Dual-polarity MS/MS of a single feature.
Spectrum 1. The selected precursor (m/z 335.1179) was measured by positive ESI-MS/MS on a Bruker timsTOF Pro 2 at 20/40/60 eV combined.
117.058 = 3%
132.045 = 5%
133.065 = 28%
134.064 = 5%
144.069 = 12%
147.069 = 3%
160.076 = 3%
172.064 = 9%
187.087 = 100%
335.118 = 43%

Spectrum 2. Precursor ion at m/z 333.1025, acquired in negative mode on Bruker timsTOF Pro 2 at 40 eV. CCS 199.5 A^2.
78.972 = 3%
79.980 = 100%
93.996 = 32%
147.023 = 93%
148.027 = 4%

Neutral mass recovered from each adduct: 334.1106 from 335.1179 as [M+H]+; 334.1098 from 333.1025 as [M-H]-.
- Which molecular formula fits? C15H18N4O3S
- Which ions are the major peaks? from the [M-H]- precursor, 147.023 C4H7N2O2S-; 93.996 CH4NO2S-; 79.980 H2NO2S-
- Which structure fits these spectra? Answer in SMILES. COc1ccc(-c2c[nH]c(CNS(=O)(=O)CCCC#N)n2)cc1
